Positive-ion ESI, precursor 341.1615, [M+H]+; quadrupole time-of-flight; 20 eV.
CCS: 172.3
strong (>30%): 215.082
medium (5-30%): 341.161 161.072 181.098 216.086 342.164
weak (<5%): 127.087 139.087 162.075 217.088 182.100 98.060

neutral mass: 340.1535
candidate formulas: C18H20N4O3 (+2.0 ppm), C17H24O7 (+5.9 ppm), C14H16N10O (+9.9 ppm); 50 CHNOPSFCl formulas within 10 ppm
formula: C18H20N4O3
smiles: Cc1cc(CN(C)C(=O)CCn2cnc3c(C)cccc3c2=O)no1
name: N-methyl-N-[(5-methyl-1,2-oxazol-3-yl)methyl]-3-(8-methyl-4-oxo-3,4-dihydroquinazolin-3-yl)propanamide
